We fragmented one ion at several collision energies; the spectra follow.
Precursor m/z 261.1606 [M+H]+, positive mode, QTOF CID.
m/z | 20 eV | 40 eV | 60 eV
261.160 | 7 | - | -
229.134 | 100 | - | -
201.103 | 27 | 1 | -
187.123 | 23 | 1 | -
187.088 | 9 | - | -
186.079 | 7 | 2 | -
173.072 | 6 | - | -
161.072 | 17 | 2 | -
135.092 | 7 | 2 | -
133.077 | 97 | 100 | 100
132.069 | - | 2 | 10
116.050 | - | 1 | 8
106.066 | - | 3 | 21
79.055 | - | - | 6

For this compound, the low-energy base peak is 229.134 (C14H17N2O+) and the high-energy base peak is 133.077 (C8H9N2+).
What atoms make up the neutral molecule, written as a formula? C15H20N2O2. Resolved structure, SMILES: COC1(CC(=O)Nc2ccc3c(c2)CCN3)CCC1.
